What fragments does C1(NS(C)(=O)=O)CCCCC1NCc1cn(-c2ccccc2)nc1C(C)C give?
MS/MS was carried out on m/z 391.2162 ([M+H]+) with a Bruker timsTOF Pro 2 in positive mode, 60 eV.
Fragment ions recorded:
- Large [> 30 %]: 117.058, 128.050, 130.066, 157.078, 199.123
- Medium [5–30 %]: 104.050, 132.081, 158.087, 159.092, 171.093, 183.092, 184.100
CCS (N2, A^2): 198.4
